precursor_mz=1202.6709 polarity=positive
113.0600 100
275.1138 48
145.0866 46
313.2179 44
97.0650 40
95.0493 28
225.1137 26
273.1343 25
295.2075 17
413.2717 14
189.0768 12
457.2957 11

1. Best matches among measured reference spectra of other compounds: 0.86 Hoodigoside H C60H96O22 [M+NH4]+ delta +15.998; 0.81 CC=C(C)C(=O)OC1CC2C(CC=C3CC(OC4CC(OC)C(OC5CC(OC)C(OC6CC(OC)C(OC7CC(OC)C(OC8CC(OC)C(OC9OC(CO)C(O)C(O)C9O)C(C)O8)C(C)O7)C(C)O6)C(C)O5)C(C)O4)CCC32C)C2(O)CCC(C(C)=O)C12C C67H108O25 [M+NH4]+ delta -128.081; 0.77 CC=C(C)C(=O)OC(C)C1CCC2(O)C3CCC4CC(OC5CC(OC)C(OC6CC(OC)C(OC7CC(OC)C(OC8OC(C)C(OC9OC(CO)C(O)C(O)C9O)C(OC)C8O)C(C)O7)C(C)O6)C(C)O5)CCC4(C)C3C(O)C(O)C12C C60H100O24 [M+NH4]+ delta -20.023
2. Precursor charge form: [M+NH4]+
3. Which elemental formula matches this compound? C60H96O23
4. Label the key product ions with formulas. 313.2179 C21H29O2+, 275.1138 C12H19O7+, 113.0600 C6H9O2+
5. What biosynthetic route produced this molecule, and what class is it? Terpenoids > Steroids
6. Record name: Hoodigoside G
7. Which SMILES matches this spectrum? CC=C(C)C(=O)OC1CC2C(CC=C3CC(OC4CC(OC)C(OC5CC(OC)C(OC6OC(C)C(OC7CC(OC)C(OC8OC(CO)C(O)C(O)C8O)C(C)O7)C(OC)C6O)C(C)O5)C(C)O4)CCC32C)C2(O)CCC(C(C)=O)C12C
8. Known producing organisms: Hoodia gordonii
9. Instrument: Orbitrap ID-X
10. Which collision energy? NCE 15%
